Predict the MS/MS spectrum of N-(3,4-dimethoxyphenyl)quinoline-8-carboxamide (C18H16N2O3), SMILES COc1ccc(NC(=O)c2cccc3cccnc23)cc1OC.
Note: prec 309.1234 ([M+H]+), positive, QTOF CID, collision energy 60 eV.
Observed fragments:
Weak, ≤ 5 %: 75.024 [C6H3+] / 155.061 [C10H7N2+]
Medium, 5–30 %: 77.039 [C6H5+] / 101.039 / 156.045 [C10H6NO+]
Strong, > 30 %: 128.050 [C9H6N+]
